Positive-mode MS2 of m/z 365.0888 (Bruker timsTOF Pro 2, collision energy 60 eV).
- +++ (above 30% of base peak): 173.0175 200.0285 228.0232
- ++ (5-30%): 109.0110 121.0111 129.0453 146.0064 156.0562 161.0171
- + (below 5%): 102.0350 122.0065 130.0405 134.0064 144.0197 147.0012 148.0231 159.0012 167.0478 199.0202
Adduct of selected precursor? [M+H]+
Formula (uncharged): C16H14F2N4O2S
Structure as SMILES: O=C(c1cnn2c(-c3cccs3)ccnc12)N1CCOC(C(F)F)C1
